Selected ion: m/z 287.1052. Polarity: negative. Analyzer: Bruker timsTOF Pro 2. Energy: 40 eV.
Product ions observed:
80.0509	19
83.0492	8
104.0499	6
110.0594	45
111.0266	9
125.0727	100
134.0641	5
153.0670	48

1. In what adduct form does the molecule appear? [M-H]-
2. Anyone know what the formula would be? C15H16N2O4
3. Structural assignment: CC(C)c1ocnc1C(=O)NCc1ccc(C(=O)O)cc1
